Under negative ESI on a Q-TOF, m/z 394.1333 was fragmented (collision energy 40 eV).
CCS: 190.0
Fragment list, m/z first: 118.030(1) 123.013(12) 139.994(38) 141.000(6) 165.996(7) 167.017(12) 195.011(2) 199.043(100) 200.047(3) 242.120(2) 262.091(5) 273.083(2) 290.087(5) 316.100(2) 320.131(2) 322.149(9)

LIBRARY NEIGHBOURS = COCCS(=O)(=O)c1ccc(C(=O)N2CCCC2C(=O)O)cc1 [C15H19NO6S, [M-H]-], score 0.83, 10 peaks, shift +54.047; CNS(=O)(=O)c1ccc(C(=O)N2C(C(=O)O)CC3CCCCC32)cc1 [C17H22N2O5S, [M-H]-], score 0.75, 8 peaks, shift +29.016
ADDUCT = [M-H]-
CANDIDATE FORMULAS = C19H25NO6S (+0.8 ppm), C19H23ClFN3O3 (-1.6 ppm), C10H25ClF2N7O3P (-1.9 ppm); 126 CHNOPSFCl formulas within 10 ppm
FORMULA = C19H25NO6S
FRAGMENTS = 322.149 C17H24NO3S-, 290.087 C15H16NO3S-, 262.091 C14H16NO2S-, 199.043 C9H11O3S-, 167.017 C8H7O2S-, 165.996 C7H4NO2S-, 139.994 C6H4O2S-, 123.013 C3H7O3S-
SMILES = c1cc(S(=O)(=O)CCOC)ccc1C(=O)N1C(C(=O)O)CC2CCCCC21
NAME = 1-[4-(2-methoxyethanesulfonyl)benzoyl]-octahydro-1H-indole-2-carboxylic acid
